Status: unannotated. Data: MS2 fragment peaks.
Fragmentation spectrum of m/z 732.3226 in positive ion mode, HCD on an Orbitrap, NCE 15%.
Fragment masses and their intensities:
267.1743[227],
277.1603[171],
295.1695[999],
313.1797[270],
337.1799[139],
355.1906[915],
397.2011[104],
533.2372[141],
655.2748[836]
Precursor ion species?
[M+NH4]+
Mass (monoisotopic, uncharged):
714.2888
Which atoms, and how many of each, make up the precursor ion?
C37H50NO14+
Which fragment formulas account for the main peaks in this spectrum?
655.2748 C35H43O12+; 533.2372 C28H37O10+; 397.2011 C24H29O5+
Suggest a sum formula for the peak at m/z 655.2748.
C35H43O12+
Determine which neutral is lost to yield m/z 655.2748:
C2H7NO2
Molecular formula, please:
C37H46O14
How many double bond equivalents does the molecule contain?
15
Class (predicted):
Hexacarboxylic acids and derivatives
Compound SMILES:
CC(=O)OCC(=O)OC1C2C(OC(=O)c3ccccc3)C(C)CC2(O)C(OC(C)=O)C2(C)C3CC(C)(C)C(=O)C3CC1(OC(C)=O)C2OC(C)=O
Taxa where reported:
Euphorbia paralias, Euphorbia segetalis
